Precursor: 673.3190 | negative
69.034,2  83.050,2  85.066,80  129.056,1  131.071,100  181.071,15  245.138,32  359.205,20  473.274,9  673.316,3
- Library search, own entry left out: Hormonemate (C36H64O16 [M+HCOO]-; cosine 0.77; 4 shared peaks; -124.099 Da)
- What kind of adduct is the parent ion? [M+Cl]-
- Monoisotopic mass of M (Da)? 638.3514
- Anyone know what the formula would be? C30H54O14
- Molecule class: Peptidomimetics / Depsipeptides
- Identify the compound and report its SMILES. CCC(C)C(O)C(=O)OC(C(=O)OC(C(=O)OC(C(=O)OCC(O)C(O)C(O)C(O)CO)C(C)CC)C(C)CC)C(C)CC
- Which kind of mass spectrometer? Orbitrap ID-X, MSn scans merged into one pseudo-MS2
- Collision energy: merged NCE 20/30/40/60
